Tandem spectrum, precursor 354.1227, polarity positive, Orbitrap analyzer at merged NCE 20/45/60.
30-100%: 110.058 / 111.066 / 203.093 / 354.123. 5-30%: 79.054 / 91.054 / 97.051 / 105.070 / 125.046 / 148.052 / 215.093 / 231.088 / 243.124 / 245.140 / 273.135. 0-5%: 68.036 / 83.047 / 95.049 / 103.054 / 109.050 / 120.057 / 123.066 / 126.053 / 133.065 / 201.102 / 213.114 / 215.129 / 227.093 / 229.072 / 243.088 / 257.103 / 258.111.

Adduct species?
[M+H]+
So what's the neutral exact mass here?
353.1158
Composition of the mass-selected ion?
C14H20N5O4S+
Assign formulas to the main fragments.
243.124 C13H15N4O+, 203.093 C10H11N4O+, 125.046 C4H5N4O+, 111.066 C4H7N4+, 110.058 C4H6N4+
Looking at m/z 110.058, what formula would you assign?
C4H6N4+
Loss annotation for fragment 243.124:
CH5NO3S
Any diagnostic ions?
91.054 = benzyl/tropylium
State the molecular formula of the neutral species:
C14H19N5O4S
Compute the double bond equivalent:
8
Contained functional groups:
methoxy, aniline nitrogen, sulfonamide, benzene ring, pyrimidine
Structure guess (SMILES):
COc1cc(C(C)C)c(Oc2cnc(N)nc2N)cc1S(N)(=O)=O
What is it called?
Gefapixant
